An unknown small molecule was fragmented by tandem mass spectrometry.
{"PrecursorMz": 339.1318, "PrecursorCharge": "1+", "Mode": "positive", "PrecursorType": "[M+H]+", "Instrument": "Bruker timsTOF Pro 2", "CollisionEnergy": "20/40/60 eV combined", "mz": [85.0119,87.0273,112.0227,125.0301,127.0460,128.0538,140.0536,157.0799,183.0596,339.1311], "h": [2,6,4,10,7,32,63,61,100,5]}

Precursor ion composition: C15H23N4OS2+
Annotate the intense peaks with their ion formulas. 183.0596 C8H11N2OS+, 157.0799 C7H13N2S+, 140.0536 C7H10NS+, 128.0538 C6H10NS+, 127.0460 C6H9NS+, 125.0301 C6H7NS+, 112.0227 C5H6NS+
Annotate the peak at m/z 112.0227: C5H6NS+
Neutral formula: C15H22N4OS2
Proposed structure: CCc1cnc(CCNC(=O)NC(C)(C)c2nc(C)cs2)s1
Identify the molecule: 3-[2-(5-ethyl-1,3-thiazol-2-yl)ethyl]-1-[2-(4-methyl-1,3-thiazol-2-yl)propan-2-yl]urea
